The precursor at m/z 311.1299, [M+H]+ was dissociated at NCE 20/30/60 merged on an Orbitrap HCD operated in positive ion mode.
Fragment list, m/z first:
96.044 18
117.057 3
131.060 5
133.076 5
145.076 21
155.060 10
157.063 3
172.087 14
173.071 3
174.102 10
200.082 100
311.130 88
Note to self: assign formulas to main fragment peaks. 200.082 C11H10N3O+; 174.102 C10H12N3+; 172.087 C10H10N3+; 157.063 C9H7N3+; 155.060 C10H7N2+. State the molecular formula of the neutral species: C17H15FN4O. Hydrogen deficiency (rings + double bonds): 12. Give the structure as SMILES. CCc1c(C(=O)Nc2cccc(F)c2)cnn1-c1ccccn1.
